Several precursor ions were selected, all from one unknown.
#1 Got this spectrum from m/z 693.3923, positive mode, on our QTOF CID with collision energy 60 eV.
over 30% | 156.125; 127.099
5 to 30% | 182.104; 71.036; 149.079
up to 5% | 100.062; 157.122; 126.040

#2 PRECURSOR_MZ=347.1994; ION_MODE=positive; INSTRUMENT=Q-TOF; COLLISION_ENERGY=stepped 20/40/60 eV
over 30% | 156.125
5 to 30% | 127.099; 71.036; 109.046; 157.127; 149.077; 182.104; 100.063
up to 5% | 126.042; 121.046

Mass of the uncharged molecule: 346.1925 from 693.3923 as [2M+H]+, 346.1921 from 347.1994 as [M+H]+.
formula: C17H23FN6O
fragments: from the [M+H]+ precursor, 156.125 C6H14N5+, 149.077 C10H10F+, 127.099 C5H11N4+, 109.046 C7H6F+, 71.036 CH3N4+
smiles: CCCCn1nnnc1CNC(=O)NCC1(c2cccc(F)c2)CC1
name: 1-[(1-butyl-1H-1,2,3,4-tetrazol-5-yl)methyl]-3-{[1-(3-fluorophenyl)cyclopropyl]methyl}urea
